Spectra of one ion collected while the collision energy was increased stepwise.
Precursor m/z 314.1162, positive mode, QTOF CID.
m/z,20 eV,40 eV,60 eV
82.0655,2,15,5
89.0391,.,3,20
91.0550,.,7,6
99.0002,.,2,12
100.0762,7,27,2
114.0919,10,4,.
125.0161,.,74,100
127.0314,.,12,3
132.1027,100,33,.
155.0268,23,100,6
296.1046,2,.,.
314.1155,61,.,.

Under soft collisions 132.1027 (C6H14NO2+) leads; under hard collisions 125.0161 (C7H6Cl+) leads.
1. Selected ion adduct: [M+H]+
2. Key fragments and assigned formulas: 155.0268 C8H8ClO+, 132.1027 C6H14NO2+, 127.0314 C7H8Cl+, 125.0161 C7H6Cl+, 114.0919 C6H12NO+, 100.0762 C5H10NO+, 99.0002 C5H4Cl+, 89.0391 C7H5+
3. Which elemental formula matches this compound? C15H20ClNO4
4. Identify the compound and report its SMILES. COc1ccc(Cl)cc1CC(=O)N1CC(OC)CC1CO
